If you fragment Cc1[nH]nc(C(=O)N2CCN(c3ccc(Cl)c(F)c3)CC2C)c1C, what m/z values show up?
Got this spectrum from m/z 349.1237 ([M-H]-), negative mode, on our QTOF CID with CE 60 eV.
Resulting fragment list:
78.0337 <2>; 80.0515 <5>; 95.0624 <100>; 126.0355 <5>; 144.0024 <8>; 146.0408 <6>; 182.0177 <14>
